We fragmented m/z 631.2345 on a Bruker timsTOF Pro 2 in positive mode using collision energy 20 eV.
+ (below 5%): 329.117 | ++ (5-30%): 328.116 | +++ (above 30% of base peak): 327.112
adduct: [2M+Na]+
formula: C16H17FN2O3
fragments: 327.112 C16H17FN2NaO3+
